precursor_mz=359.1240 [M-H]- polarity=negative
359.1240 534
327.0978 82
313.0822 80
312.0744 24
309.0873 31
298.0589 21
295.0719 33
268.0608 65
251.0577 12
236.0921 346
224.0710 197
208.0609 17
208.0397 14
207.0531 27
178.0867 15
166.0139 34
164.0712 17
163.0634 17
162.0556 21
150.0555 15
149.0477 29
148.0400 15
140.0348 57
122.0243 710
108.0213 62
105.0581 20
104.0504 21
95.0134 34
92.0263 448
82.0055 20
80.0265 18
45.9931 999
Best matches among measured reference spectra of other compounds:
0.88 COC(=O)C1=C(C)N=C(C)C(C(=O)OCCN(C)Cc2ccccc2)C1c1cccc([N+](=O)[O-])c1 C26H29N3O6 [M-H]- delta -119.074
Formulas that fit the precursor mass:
C14H24F3O5P (-0.2 ppm), C15H24ClF3O4 (-0.7 ppm), C18H20N2O6 (-2.4 ppm), C11H20N8O4S (-4.3 ppm); 45 CHNOPSFCl formulas within 5 ppm
Provide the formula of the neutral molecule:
C18H20N2O6
Main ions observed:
327.0978 C17H15N2O5-, 313.0822 C16H13N2O5-, 268.0608 C15H10NO4-, 236.0921 C12H14NO4-, 224.0710 C14H10NO2-, 122.0243 C6H4NO2-, 92.0263 C6H4O-, 45.9931 NO2-
Structural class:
Hydropyridines
What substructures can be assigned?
ester, methoxy, nitro, benzene ring
Best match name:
nitrendipine
Proposed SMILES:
O(C)C(=O)C1=C(C)NC(C)=C(C(=O)OCC)C1c1cccc([N+](=O)[O-])c1
MS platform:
Orbitrap ID-X, MSn scans merged into one pseudo-MS2
CE:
NCE 20/30/40/60 merged
